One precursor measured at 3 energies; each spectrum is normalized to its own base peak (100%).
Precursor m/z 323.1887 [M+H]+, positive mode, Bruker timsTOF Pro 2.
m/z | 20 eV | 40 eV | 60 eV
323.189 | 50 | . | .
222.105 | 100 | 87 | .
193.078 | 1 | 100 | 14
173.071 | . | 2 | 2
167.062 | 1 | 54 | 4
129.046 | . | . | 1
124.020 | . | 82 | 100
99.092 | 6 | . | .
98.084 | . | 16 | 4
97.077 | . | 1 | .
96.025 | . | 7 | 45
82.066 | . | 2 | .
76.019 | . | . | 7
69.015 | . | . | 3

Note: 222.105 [C11H13FN3O+] is the top peak at low CE, replaced by 124.020 [C6H3FNO+] once the energy is high.
1. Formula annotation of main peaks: 222.105 C11H13FN3O+; 193.078 C10H10FN2O+; 167.062 C8H8FN2O+; 124.020 C6H3FNO+; 98.084 C5H10N2+; 96.025 C5H3FN+
2. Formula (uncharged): C16H23FN4O2
3. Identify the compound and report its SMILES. CCC(C)NC(=O)CN1CCN(C(=O)c2ccncc2F)CC1
4. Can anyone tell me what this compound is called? N-(butan-2-yl)-2-[4-(3-fluoropyridine-4-carbonyl)piperazin-1-yl]acetamide
